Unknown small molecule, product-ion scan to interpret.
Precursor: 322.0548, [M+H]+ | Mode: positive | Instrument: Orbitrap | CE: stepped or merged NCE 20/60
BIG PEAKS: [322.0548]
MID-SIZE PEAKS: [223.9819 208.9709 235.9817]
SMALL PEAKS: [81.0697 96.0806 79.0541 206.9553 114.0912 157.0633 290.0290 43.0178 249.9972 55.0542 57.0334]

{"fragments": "235.9817 C9H7BrN3+, 223.9819 C8H7BrN3+, 208.9709 C8H6BrN2+, 96.0806 C6H10N+, 81.0697 C6H9+", "formula": "C14H16BrN3O", "rdbe": "8", "name": "[1-(6-bromoquinazolin-4-yl)piperidin-3-yl]methanol", "smiles": "c1cc(Br)cc2c(N3CCCC(CO)C3)ncnc12"}
